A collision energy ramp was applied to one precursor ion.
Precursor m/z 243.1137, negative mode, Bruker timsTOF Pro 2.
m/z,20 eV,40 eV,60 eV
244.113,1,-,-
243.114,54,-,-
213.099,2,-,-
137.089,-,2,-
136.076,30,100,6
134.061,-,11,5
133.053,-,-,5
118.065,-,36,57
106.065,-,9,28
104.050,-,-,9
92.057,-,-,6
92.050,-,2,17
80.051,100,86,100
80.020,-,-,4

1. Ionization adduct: [M-H]-
2. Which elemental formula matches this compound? C14H16N2O2
3. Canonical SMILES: Cc1[nH]ccc1C(=O)Nc1ccc(CCO)cc1
4. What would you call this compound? N-[4-(2-hydroxyethyl)phenyl]-2-methyl-1H-pyrrole-3-carboxamide
